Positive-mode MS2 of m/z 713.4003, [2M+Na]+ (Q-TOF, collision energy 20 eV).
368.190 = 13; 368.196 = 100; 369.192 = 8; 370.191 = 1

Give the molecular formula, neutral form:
C19H27N3O3
